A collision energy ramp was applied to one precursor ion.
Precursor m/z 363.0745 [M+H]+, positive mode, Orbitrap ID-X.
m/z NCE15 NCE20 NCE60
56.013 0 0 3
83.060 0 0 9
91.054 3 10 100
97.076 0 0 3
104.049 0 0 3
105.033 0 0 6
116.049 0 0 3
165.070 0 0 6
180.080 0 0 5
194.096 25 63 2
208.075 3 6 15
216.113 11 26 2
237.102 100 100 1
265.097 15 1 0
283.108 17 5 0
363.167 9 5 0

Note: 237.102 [C15H13N2O+] is the top peak at low CE, replaced by 91.054 [C7H7+] once the energy is high.
What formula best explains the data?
C16H15N2O6P
What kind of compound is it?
Benzene and substituted derivatives / Diphenylmethanes
Assigned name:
Fosphenytoin
Molecular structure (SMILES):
O=C1NC(c2ccccc2)(c2ccccc2)C(=O)N1COP(=O)(O)O
